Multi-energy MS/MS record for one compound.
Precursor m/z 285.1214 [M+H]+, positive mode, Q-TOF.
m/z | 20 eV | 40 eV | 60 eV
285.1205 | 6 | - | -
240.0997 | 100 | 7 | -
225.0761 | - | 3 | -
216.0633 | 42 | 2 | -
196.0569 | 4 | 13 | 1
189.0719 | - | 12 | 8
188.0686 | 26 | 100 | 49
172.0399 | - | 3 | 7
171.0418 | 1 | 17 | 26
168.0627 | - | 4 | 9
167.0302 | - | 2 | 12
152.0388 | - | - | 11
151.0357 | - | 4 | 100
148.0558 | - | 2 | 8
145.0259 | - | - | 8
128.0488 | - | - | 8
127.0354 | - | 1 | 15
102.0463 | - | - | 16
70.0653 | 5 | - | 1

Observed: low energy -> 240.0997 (C13H13F3N+) base peak; high energy -> 151.0357 (C9H5F2+) base peak.
Interpreted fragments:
240.0997 C13H13F3N+; 216.0633 C10H9F3NO+; 196.0569 C10H8F2NO+; 188.0686 C9H9F3N+; 171.0418 C9H6F3+; 151.0357 C9H5F2+; 127.0354 C7H5F2+
Top-ranked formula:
C14H15F3N2O
Output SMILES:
CC#CCNC(C)(C(N)=O)c1cccc(C(F)(F)F)c1
